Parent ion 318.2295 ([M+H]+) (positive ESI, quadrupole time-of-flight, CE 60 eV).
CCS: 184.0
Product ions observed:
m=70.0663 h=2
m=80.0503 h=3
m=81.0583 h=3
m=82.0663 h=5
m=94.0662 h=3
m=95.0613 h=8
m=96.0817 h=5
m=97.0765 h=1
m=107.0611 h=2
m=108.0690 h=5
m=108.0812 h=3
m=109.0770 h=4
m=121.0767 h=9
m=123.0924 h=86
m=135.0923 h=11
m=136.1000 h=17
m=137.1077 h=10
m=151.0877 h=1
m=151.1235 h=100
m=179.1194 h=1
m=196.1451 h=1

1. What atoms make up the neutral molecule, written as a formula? C17H27N5O
2. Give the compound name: 2-(3,5-diethyl-1-methyl-1H-pyrazol-4-yl)-N-[1-(1,5-dimethyl-1H-pyrazol-4-yl)ethyl]acetamide
3. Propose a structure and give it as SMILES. CCc1nn(C)c(CC)c1CC(=O)NC(C)c1cnn(C)c1C
